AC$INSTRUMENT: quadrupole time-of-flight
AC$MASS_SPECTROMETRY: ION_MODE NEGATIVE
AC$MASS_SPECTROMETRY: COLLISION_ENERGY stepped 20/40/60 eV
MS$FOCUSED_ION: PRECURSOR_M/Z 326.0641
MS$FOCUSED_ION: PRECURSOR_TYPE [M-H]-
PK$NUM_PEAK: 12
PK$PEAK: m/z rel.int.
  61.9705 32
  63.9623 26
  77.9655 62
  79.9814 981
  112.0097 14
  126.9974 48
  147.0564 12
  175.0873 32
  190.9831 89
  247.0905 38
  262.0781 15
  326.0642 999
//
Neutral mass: 327.0711. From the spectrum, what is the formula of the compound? C13H17N3O3S2. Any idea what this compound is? 2-{[(2-ethoxyphenyl)methyl]amino}-4-methyl-1,3-thiazole-5-sulfonamide. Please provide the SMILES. CCOc1ccccc1CNc1nc(C)c(S(N)(=O)=O)s1.
